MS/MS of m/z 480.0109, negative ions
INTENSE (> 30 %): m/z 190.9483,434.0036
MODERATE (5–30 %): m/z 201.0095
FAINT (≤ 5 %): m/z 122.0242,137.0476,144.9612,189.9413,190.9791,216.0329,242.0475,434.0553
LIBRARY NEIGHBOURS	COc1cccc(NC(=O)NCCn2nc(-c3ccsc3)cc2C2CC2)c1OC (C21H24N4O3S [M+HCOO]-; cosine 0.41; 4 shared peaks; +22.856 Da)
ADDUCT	[M+HCOO]-
CANDIDATE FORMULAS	C17H19Cl2NO4S2 (-1.3 ppm), C12H6F5N9S2 (+4.4 ppm), C16H10FN5O5S2 (+4.5 ppm), C19H7ClFN7OS (+5.0 ppm); 152 CHNOPSFCl formulas within 5 ppm
FORMULA	C17H19Cl2NO4S2
SMILES	COc1ccc(S(=O)(=O)NCCSCc2ccc(Cl)cc2Cl)cc1OC
INSTRUMENT	Orbitrap ID-X
COLLISION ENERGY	merged NCE 15/20/60
